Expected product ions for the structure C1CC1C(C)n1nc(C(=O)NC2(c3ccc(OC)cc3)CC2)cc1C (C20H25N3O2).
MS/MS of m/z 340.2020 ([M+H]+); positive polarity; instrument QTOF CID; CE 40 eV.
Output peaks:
DOMINANT, above 30% of base peak: [109.0400 [C5H5N2O+], 164.1077 [C10H14NO+]]
INTERMEDIATE, 5-30%: [69.0700 [C5H9+], 91.0542 [C7H7+], 117.0706 [C9H9+], 147.0812 [C10H11O+], 149.1077 [C9H13N2+], 177.1028 [C10H13N2O+]]
